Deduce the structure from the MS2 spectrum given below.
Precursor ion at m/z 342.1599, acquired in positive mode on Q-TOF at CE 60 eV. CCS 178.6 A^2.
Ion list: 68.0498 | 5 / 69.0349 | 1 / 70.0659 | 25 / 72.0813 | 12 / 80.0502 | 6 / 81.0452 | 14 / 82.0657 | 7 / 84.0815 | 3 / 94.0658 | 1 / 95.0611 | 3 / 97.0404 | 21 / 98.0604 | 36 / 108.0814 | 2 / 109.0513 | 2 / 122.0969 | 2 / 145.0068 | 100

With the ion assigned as [M+H]+, the free molecule has mass 342.1599 - 1.0073 = 341.1526.
Formula: C14H23N5O3S, +1.4 ppm, RDBE 6 (one of 44 candidates at 10 ppm).
Subformula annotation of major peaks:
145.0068 C4H5N2O2S+, loss of C10H19N3O
98.0604 C5H8NO+, loss of C9H16N4O2S
97.0404 C4H5N2O+, loss of C10H19N3O2S
81.0452 C4H5N2+, loss of C10H19N3O3S
70.0659 C4H8N+, loss of C10H16N4O3S
Substructures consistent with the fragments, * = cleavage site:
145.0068 *S(=O)(=O)c1cnn(C)c1
98.0604 *C(=O)N(C)CC=C
97.0404 *NC(=O)N(*)CC=C
81.0452 *c1cnn(C)c1
Pretty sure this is n1(C)cc(S(=O)(=O)N2CCC(NC(=O)N(C)CC=C)CC2)cn1 - formula checks out as C14H23N5O3S.
